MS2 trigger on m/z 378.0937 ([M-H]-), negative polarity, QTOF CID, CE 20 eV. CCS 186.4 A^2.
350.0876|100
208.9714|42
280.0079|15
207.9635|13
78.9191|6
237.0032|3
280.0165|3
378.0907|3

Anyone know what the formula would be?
C16H22BrN5O
Rings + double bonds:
8
In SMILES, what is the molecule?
CCC(C)(C)NC(=O)C(C)n1cc(-c2cncc(Br)c2C)nn1
